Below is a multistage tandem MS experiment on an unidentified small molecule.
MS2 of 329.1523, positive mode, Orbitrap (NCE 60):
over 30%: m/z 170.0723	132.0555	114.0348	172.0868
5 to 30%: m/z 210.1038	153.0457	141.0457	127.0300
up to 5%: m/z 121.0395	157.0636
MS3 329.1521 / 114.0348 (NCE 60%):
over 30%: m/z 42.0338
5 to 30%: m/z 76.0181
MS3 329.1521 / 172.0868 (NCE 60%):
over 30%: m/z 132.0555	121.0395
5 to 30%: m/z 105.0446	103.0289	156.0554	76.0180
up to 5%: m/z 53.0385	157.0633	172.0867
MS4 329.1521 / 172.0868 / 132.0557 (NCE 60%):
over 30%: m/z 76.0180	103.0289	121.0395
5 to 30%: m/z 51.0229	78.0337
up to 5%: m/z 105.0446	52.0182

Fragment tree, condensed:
C16H18FN6O+, minus C6H8FN3O gives C10H10N3+, minus C3H4 gives C7H6N3+
Adduct: [M+H]+
Formula: C16H17FN6O
Smiles: Cc1nc(N(C)CC2CN(c3ccc(C#N)cn3)C2)[nH]c(=O)c1F
